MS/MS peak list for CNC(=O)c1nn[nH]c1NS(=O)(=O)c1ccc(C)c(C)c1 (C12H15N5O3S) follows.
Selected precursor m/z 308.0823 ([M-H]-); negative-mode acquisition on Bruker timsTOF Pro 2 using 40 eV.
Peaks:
strong (>30%): 169.0326 [C8H9O2S-]
medium (5-30%): 105.0705 [C8H9-] 121.0665 123.0316 [C4H3N4O-] 145.0772 184.0432 [C8H10NO2S-] 187.0987 209.0389
weak (<5%): 63.9623 [O2S-] 120.0825
